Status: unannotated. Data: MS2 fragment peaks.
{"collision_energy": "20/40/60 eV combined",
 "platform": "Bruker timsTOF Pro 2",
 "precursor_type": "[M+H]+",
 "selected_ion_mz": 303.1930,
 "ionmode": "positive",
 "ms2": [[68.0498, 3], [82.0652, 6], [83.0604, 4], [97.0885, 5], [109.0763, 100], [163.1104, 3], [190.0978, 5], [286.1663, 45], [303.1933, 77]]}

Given [M+H]+, one obtains M = 303.1930 - 1.0073 = 302.1857 Da.
Q: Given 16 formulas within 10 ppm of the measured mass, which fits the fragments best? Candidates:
C15H22N6O +0.7 ppm, 100%
C15H30N2S2 +2.3 ppm, 95%
C12H23FN6O2 -3.1 ppm, 97%
C13H27N4O2P -4.8 ppm, 97%
C15H27FN2OS +9.6 ppm, 97%
Candidate C15H22N6O preferred (+0.7 ppm, RDBE 8); candidates such as C12H23FN6O2 achieve the same coverage only with more heteroatom kinds.
Consistent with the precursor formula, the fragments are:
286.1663 C15H20N5O+, loss of ammonia (H3N)
190.0978 C10H12N3O+, loss of C5H11N3
109.0763 C6H9N2+, loss of C9H14N4O
97.0885 C6H11N+, loss of C9H12N5O
82.0652 C5H8N+, loss of C10H15N5O
Fragment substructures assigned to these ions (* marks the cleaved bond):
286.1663 *C(=O)c1cc(C2CCCN(CCc3cnn(C)c3)C2)n[nH]1
190.0978 *CN1CCCC(c2cc(C(*)=O)[nH]n2)C1
109.0763 *CCc1cnn(C)c1
97.0885 *CN1CCCC(*)C1
Everything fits 3-{1-[2-(1-methyl-1H-pyrazol-4-yl)ethyl]piperidin-3-yl}-1H-pyrazole-5-carboxamide, C15H22N6O, SMILES C1CCN(CCc2cnn(C)c2)CC1c1cc(C(N)=O)[nH]n1.
